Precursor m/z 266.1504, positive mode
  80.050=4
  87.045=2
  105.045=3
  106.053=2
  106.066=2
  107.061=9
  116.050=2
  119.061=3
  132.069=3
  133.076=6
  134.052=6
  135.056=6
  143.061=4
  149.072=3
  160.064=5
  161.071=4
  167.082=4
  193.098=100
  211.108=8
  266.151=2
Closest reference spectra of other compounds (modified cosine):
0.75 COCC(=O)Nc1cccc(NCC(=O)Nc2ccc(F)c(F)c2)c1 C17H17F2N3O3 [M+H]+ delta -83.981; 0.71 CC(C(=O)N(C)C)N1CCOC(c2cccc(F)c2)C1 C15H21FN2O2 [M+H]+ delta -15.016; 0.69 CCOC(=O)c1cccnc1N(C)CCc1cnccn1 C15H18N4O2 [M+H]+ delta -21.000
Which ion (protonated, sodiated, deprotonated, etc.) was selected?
[M+H]+
Neutral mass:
265.1426
Possible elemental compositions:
C13H19N3O3 (+1.8 ppm), C11H24NO4P (-4.4 ppm), C12H24ClNO3 (-5.1 ppm); 10 CHNOPSFCl formulas within 10 ppm
What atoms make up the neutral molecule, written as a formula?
C13H19N3O3
Report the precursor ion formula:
C13H20N3O3+
Annotate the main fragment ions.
193.098 C10H13N2O2+; 133.076 C8H9N2+; 107.061 C6H7N2+
Molecular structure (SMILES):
O(C)C1CN(c2ccnc(C(=O)N(C)C)c2)CC1O
Instrument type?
Bruker timsTOF Pro 2
CE:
40 eV
CCS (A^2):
162.6
